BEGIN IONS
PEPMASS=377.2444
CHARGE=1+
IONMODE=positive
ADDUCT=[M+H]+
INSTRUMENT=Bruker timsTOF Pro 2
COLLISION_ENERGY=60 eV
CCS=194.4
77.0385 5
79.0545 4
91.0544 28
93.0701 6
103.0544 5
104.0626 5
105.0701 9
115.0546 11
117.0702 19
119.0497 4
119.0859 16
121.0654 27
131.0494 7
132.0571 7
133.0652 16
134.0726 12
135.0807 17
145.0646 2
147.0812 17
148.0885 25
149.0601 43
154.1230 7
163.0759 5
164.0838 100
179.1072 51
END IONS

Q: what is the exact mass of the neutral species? 376.2362. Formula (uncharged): C21H32N2O4. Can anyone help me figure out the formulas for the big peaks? 179.1072 C11H15O2+, 164.0838 C10H12O2+, 149.0601 C9H9O2+, 148.0885 C10H12O+, 135.0807 C9H11O+, 121.0654 C8H9O+, 117.0702 C9H9+, 91.0544 C7H7+. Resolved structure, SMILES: COc1cc(C)c(C(C)NC(=O)CN2CCOC3(CCCC3)C2)cc1OC.
